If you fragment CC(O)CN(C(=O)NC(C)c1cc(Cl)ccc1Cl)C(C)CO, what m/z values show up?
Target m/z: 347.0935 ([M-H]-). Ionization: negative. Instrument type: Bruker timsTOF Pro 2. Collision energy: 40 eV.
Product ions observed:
S (over 30%) at m/z 130.0865 132.1019 178.0070 198.9596.
M (5 to 30%) at m/z 82.0673 114.0921 144.9613 213.9829.
CCS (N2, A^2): 180.0
